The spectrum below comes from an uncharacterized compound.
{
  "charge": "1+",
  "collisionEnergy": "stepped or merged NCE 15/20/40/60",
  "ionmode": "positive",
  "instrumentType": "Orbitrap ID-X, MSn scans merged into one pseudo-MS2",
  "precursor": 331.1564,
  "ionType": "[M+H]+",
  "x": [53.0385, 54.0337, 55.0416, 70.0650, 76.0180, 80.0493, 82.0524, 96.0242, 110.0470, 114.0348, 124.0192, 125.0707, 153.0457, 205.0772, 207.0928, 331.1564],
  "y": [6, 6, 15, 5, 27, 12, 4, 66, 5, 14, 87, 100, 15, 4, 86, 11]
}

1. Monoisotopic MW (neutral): 330.1492
2. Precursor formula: C17H20FN4O2+
3. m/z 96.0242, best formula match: C5H3FN+
4. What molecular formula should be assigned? C17H19FN4O2
5. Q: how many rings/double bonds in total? 10
6. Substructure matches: amide, pyridine, piperidine, pyrimidine, aryl fluoride
7. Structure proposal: CCc1cnc(OC2CCN(C(=O)c3cncc(F)c3)CC2)nc1
